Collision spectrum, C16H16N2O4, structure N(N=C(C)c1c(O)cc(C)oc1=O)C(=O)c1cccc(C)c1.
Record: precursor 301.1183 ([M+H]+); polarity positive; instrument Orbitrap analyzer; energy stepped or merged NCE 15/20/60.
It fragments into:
# Product m/z;INTENSITY
65.0383;3
91.0539;25
109.0645;21
119.0489;100
119.0596;15
217.0972;4
301.1179;11
